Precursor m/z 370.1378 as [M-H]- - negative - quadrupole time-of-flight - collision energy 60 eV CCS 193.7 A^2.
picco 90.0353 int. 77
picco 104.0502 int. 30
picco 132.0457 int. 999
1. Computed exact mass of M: 371.1445
2. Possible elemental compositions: C20H19F2N3O2 (+1.5 ppm), C14H21F4N3O4 (-4.7 ppm), C19H27ClFNOS (-9.5 ppm); 82 CHNOPSFCl formulas within 10 ppm
3. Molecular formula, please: C20H19F2N3O2
4. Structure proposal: Cc1ccc2oc(C(=O)NC3CCN(C)C3c3ccc(F)c(F)c3)cc2n1
